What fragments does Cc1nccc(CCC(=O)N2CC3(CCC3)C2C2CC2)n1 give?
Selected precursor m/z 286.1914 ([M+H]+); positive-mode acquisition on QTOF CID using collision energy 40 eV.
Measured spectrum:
# +++ (above 30% of base peak)
121.076 [C7H9N2+]
# ++ (5-30%)
77.039 [C6H5+], 79.054 [C6H7+], 93.070 [C7H9+], 149.071 [C8H9N2O+]
# + (below 5%)
80.052, 91.055 [C7H7+]
Ion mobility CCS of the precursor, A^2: 167.1
